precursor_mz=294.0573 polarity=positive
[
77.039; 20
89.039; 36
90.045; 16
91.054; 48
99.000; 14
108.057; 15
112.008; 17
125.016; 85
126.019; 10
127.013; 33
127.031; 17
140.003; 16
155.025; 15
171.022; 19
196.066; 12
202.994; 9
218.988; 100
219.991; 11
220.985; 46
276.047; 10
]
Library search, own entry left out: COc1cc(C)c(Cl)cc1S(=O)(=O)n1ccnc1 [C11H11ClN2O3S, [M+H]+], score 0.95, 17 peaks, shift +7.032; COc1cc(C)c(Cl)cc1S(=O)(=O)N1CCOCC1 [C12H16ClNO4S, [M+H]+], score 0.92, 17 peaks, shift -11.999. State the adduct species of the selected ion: [M+H]+. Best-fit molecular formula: C11H16ClNO4S. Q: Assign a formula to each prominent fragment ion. 218.988 C8H8ClO3S+; 125.016 C7H6Cl+; 91.054 C7H7+; 89.039 C7H5+; 77.039 C6H5+. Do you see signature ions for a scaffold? 125.016 = chlorobenzyl, 77.039 = phenyl. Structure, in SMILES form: COc1cc(C)c(Cl)cc1S(=O)(=O)NCC(C)O. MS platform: Bruker timsTOF Pro 2. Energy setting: stepped 20/40/60 eV. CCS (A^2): 161.8.
